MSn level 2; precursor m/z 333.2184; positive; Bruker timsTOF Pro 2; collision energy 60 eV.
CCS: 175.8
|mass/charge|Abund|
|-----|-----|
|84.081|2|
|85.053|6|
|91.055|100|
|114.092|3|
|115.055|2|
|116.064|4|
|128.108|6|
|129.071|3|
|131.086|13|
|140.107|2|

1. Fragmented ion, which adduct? [M+H]+
2. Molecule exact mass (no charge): 332.2100
3. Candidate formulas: C19H28N2O3 (+3.4 ppm), C17H30F2N2S (+4.1 ppm), C17H25FN6 (-4.1 ppm), C14H26F2N6O (-7.5 ppm), C24H28O (-8.7 ppm); 19 CHNOPSFCl formulas within 10 ppm
4. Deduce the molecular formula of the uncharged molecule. C19H28N2O3
5. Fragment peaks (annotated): 131.086 C10H11+, 129.071 C10H9+, 128.108 C7H14NO+, 116.064 C9H8+, 91.055 C7H7+, 85.053 C4H7NO+
6. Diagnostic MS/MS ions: 91.055 = benzyl/tropylium
7. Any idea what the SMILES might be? CC(O)(CCc1ccccc1)C(=O)NCC1CN(C2CC2)CCO1
